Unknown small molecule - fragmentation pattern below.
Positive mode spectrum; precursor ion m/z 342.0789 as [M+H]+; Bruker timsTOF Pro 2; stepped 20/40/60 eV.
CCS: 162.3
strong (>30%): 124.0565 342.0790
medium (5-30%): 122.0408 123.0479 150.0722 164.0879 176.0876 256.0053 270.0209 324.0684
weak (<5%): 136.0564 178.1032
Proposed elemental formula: C13H15F4NO3S
Can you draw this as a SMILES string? O=S(=O)(c1cc(F)ccc1N1CCCC(CO)C1)C(F)(F)F
